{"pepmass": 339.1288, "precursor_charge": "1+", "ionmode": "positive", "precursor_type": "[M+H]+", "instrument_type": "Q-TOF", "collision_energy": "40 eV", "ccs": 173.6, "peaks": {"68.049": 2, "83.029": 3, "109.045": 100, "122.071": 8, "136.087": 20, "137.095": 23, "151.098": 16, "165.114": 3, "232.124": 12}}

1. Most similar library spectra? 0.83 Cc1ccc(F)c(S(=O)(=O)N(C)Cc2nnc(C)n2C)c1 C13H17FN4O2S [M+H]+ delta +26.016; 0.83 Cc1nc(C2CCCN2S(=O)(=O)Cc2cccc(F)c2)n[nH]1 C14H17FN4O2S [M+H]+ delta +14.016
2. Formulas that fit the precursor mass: C15H19FN4O2S (+0.7 ppm), C12H18ClF3N6 (-5.4 ppm), C17H17F3N2O2 (-8.0 ppm), C11H15FN10S (+8.7 ppm); 71 CHNOPSFCl formulas within 10 ppm
3. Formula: C15H19FN4O2S
4. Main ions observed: 151.098 C7H11N4+; 136.087 C7H10N3+; 122.071 C6H8N3+; 109.045 C7H6F+
5. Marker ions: 109.045 = fluorobenzyl
6. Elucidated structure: CN(Cc1nnc(C2CC2)n1C)S(=O)(=O)Cc1ccccc1F
